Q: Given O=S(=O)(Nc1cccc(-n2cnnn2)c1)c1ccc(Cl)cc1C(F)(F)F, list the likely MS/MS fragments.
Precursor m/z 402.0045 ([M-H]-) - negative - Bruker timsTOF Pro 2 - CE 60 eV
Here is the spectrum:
90.035, 112 (C6H4N-)
91.030, 205
104.038, 429
130.040, 45 (C7H4N3-)
131.049, 680
132.056, 216
160.032, 78
174.977, 29
178.988, 831 (C7H3ClF3-)
187.030, 70
192.026, 28
207.036, 145
214.041, 239
234.047, 1000
243.012, 199
270.023, 496
CCS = 261.2
